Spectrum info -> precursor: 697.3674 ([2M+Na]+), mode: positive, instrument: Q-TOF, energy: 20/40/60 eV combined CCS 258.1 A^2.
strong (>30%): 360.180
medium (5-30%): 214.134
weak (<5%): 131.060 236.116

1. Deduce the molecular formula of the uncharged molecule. C19H23N5O
2. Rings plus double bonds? 11
3. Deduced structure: c1ccn2cc(CN3CCCCC3c3nnc(C4CCC4)o3)nc2c1
